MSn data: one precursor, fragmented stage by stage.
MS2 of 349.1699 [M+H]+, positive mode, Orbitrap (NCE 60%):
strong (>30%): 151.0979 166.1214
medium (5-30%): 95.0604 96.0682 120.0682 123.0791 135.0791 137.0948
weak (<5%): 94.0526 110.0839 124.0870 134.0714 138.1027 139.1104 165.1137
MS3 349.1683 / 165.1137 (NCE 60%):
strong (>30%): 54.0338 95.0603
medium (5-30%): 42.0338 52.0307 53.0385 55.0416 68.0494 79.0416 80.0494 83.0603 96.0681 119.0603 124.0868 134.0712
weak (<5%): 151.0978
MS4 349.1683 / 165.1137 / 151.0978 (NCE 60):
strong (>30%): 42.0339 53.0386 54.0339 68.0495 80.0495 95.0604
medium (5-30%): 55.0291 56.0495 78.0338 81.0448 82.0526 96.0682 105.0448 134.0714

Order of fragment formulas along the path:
C17H25N4O2S+, minus C9H12O2S gives C8H13N4+, minus CH2 gives C7H11N4+
Question: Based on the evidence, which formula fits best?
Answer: C17H24N4O2S
Question: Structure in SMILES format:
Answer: Cc1cc(C)c(S(=O)(=O)Nc2c(C)nc(N(C)C)nc2C)cc1C
